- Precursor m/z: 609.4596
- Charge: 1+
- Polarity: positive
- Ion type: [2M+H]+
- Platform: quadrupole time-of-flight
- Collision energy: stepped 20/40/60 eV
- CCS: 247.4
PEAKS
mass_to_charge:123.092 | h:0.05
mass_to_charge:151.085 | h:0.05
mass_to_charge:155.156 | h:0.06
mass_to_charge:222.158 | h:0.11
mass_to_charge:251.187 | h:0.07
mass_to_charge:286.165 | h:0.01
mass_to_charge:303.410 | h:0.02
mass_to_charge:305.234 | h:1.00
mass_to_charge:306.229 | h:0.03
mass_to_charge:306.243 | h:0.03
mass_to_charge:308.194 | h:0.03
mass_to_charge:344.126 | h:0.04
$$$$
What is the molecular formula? C17H28N4O
Output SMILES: Cc1n[nH]c(C)c1C(C)C(=O)N1CCC(NC2CCC2)CC1
